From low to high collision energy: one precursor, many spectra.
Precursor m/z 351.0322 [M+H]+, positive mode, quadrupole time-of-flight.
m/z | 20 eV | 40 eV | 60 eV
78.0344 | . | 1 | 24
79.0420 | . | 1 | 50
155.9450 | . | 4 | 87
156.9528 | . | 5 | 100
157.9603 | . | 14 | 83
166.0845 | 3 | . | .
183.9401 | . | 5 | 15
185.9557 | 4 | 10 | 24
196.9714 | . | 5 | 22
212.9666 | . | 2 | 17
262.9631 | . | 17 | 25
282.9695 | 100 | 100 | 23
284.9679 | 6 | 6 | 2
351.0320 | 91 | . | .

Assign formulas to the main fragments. 282.9695 C8H7BrF3N2O+; 262.9631 C8H6BrF2N2O+; 212.9666 C7H6BrN2O+; 196.9714 C7H6BrN2+; 185.9557 C6H5BrNO+; 183.9401 C6H3BrNO+; 157.9603 C5H5BrN+; 79.0420 C5H5N+. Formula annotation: C13H14BrF3N2O. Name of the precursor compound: 5-bromo-N-(1-cyclopropylethyl)-N-(2,2,2-trifluoroethyl)pyridine-3-carboxamide. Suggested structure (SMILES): C(C)(C1CC1)N(CC(F)(F)F)C(=O)c1cncc(Br)c1.
